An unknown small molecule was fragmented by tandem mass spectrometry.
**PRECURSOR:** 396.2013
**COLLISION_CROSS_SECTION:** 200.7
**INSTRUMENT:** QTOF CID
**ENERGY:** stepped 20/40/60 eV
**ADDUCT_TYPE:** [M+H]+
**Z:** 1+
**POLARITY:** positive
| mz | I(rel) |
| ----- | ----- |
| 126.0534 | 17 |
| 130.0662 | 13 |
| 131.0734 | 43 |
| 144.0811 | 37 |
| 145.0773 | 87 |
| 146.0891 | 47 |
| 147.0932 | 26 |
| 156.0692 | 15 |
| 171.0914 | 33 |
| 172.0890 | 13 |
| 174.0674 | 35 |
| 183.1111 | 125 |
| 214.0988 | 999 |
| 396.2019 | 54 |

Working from [M+H]+: M = 396.2013 - 1.0073 = 395.1940 Da.
Taking C19H24F3N5O from the 63 candidates at 10 ppm (+1.8 ppm error, RDBE 9).
Interpreting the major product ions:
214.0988 C12H12N3O+, loss of C7H13F3N2
183.1111 C7H14F3N2+, loss of C12H11N3O
174.0674 C9H8N3O+, loss of C10H17F3N2
171.0914 C11H11N2+, loss of C8H14F3N3O
Likely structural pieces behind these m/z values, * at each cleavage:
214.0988 *C(=O)Nc1cc(C)n(-c2ccc(C)cc2)n1
183.1111 *N1CCN(CC(F)(F)F)C(C)C1
171.0914 *c1cc(C)n(-c2ccc(C)cc2)n1
Record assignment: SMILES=Cc1ccc(-n2nc(NC(=O)N3CCN(CC(F)(F)F)C(C)C3)cc2C)cc1; formula=C19H24F3N5O
